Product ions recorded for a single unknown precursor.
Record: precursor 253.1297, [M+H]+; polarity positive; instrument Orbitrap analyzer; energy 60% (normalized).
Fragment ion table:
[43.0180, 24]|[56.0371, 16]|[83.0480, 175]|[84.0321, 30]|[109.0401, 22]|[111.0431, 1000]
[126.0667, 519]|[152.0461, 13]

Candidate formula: C11H16N4O3
Structural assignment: COc1cncnc1NC(=O)NC1(C)CCOC1
